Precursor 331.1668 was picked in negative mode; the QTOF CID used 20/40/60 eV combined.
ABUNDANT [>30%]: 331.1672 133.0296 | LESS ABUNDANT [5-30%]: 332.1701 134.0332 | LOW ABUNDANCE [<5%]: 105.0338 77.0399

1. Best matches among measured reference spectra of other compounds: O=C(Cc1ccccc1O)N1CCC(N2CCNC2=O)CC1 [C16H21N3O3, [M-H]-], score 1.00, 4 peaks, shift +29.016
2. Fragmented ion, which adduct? [M-H]-
3. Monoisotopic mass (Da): 332.1736
4. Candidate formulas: C10H26ClFN6O3 (+0.5 ppm), C18H24N2O4 (+1.4 ppm), C12H25N6O3P (+4.5 ppm), C18H25ClN4 (-8.1 ppm); 34 CHNOPSFCl formulas within 10 ppm
5. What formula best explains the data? C18H24N2O4
6. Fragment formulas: 133.0296 C8H5O2-; 77.0399 C6H5-
7. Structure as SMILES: C1CC(C(=O)N2CCOCC2)CCN1C(=O)Cc1ccccc1O
8. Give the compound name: 2-(2-hydroxyphenyl)-1-[4-(morpholine-4-carbonyl)piperidin-1-yl]ethan-1-one
